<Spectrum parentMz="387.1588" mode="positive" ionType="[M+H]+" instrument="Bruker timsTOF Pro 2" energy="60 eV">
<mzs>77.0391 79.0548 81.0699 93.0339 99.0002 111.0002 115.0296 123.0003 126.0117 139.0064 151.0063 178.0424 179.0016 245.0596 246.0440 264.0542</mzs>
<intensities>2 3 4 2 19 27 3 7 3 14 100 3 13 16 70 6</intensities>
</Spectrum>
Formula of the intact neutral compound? C20H23ClN4O2. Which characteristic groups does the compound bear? amide, benzene ring, morpholine, aryl chloride. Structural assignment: n1(-c2ccccc2Cl)nc(C(=O)N2CCOC3(CCCC3)C2)nc1C1CC1.
